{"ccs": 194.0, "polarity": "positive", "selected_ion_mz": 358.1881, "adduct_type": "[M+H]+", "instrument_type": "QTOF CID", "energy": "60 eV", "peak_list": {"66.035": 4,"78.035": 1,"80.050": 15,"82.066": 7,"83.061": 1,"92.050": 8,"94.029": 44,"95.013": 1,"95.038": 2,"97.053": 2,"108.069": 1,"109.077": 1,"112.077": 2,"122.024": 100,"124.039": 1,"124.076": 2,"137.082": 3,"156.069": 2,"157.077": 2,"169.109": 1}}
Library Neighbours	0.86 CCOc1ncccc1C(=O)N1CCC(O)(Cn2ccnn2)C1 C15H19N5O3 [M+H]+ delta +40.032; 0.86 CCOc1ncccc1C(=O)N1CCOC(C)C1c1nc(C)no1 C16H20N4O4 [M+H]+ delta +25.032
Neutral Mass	357.1801
Candidate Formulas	C10H25ClFN9O2 (+1.3 ppm), C18H23N5O3 (+2.1 ppm), C16H25F2N5S (+2.7 ppm), C13H23F4N5O2 (+5.7 ppm), C13H29FN3O5P (-5.8 ppm); 43 CHNOPSFCl formulas within 10 ppm
Formula	C18H23N5O3
Fragments	122.024 C6H4NO2+, 94.029 C5H4NO+, 80.050 C5H6N+
Smiles	COC1CN(C(=O)c2ccc(OC3CCCC3)nc2)CC1c1c[nH]nn1
